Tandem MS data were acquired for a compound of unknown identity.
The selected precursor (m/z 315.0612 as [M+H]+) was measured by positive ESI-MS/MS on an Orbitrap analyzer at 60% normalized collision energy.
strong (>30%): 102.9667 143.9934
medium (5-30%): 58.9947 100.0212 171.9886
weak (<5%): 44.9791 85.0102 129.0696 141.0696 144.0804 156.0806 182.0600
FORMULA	C16H14N2OS2
NAME	2-[(4-methyl-1,3-thiazol-2-yl)sulfanyl]-N-(2-naphthyl)acetamide
SMILES	Cc1csc(SCC(=O)Nc2ccc3ccccc3c2)n1
